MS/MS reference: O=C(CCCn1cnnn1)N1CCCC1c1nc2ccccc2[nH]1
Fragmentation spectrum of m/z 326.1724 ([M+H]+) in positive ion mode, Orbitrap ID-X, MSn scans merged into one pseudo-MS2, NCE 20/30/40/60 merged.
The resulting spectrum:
[
171.0916   999 [C11H11N2+]
256.1443   530 [C15H18N3O+]
156.0680   409 [C10H8N2+]
298.1661   279
119.0602   238 [C7H7N2+]
169.0759   201 [C11H9N2+]
103.0415   124
326.1720   99 [C16H20N7O+]
]
